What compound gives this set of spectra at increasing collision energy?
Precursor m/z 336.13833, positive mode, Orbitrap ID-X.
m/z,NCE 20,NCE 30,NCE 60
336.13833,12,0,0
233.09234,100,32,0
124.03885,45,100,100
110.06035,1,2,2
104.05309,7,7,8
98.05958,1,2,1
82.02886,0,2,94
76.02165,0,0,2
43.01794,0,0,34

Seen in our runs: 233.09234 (C12H13N2O3+) tops the low-energy scan, 124.03885 (C6H6NO2+) tops the high-energy scan.
Selected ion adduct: [M+H]+. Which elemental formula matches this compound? C16H21N3O3S. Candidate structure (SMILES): Cc1noc(C)c1C(=O)NCC(c1ccoc1)N1CCSCC1.
